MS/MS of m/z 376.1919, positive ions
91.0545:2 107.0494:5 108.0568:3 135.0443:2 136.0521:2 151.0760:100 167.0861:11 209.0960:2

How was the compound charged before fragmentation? [M+H]+. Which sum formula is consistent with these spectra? C24H25NO3. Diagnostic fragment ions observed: 107.0494 = hydroxybenzyl. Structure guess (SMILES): COc1ccc(CNC(=O)CC(c2ccccc2)c2ccccc2)cc1OC. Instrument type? Bruker timsTOF Pro 2. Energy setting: 40 eV. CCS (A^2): 197.3.
